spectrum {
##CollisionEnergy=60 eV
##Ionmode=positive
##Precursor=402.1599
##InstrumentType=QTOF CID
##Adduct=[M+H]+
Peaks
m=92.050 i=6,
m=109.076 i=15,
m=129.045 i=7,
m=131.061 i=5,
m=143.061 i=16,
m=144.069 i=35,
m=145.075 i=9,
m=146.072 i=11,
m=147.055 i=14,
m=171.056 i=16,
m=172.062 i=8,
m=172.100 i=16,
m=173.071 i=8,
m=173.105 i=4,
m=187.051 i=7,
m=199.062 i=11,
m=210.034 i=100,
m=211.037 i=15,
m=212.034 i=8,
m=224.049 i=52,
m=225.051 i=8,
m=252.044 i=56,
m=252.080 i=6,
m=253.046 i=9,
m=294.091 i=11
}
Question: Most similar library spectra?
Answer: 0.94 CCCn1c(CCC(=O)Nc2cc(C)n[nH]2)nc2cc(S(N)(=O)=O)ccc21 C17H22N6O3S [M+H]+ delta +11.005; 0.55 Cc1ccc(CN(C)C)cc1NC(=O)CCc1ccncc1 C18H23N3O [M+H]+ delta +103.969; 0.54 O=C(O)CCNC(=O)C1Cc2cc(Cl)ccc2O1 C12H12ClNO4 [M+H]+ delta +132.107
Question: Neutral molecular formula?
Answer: C19H23N5O3S
Question: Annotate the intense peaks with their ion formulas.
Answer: 172.100 C11H12N2+; 147.055 C8H7N2O+; 144.069 C9H8N2+; 143.061 C9H7N2+; 109.076 C6H9N2+
Question: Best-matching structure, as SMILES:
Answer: CCCn1c(CCC(=O)Nc2ccc(C)cn2)nc2cc(S(N)(=O)=O)ccc21
